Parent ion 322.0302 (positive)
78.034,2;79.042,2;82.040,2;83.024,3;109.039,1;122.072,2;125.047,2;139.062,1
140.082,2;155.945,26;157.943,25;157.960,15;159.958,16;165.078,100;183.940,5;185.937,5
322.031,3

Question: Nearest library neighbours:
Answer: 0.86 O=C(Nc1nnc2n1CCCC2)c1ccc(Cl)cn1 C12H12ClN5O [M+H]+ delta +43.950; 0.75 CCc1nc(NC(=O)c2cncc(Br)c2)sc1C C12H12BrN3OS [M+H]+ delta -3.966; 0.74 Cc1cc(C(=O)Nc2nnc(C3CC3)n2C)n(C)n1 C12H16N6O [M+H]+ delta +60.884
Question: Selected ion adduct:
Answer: [M+H]+
Question: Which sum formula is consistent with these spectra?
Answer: C12H12BrN5O
Question: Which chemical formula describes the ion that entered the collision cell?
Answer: C12H13BrN5O+
Question: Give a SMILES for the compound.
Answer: Cn1c(NC(=O)c2ccc(Br)cn2)nnc1C1CC1
Question: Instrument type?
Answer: Bruker timsTOF Pro 2
Question: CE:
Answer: 40 eV
Question: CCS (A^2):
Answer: 163.8
